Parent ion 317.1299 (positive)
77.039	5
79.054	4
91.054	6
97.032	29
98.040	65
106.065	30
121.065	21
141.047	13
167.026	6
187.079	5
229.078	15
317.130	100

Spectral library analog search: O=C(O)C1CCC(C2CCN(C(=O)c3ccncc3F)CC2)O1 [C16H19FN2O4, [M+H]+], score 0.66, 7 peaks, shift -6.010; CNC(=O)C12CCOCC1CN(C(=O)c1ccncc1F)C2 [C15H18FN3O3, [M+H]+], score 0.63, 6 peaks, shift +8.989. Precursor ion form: [M+H]+. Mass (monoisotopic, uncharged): 316.1223. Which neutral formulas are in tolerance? C17H17FN2O3 (+1.0 ppm), C12H20F4N2OS (-2.0 ppm), C11H23Cl2FN4O (-2.1 ppm), C11H18FN6O2P (+4.2 ppm), C15H22FO4P (-4.3 ppm); 52 CHNOPSFCl formulas within 10 ppm. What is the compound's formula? C17H17FN2O3. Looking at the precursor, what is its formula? C17H18FN2O3+. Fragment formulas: 106.065 C7H8N+, 98.040 C5H5FN+, 97.032 C5H4FN+. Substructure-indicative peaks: 91.054 = benzyl/tropylium; 77.039 = phenyl. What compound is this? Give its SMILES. COC(=O)C(C)C(NC(=O)c1ccncc1F)c1ccccc1. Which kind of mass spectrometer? Bruker timsTOF Pro 2. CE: stepped 20/40/60 eV. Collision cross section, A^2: 179.2.
